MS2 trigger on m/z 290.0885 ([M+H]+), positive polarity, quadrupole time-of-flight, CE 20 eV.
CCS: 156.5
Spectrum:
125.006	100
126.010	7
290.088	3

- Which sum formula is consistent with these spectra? C12H19NO3S2
- Give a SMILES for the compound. CCN(C(=O)c1cscc1C)C(C)CS(C)(=O)=O
